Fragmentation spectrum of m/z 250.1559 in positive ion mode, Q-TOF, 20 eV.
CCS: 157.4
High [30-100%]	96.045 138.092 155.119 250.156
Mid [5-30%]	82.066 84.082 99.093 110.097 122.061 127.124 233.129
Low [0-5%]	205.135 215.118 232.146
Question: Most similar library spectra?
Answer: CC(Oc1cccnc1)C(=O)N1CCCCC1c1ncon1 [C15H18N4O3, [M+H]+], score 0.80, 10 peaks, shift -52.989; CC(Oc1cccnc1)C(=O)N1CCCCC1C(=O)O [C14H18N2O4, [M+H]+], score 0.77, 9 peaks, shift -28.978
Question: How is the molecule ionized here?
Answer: [M+H]+
Question: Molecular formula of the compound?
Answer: C13H19N3O2
Question: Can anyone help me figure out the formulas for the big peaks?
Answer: 233.129 C13H17N2O2+; 155.119 C8H15N2O+; 138.092 C8H12NO+; 96.045 C5H6NO+; 84.082 C5H10N+
Question: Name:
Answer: 1-(3-aminopiperidin-1-yl)-2-(pyridin-3-yloxy)propan-1-one
Question: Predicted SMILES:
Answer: CC(Oc1cccnc1)C(=O)N1CCCC(N)C1
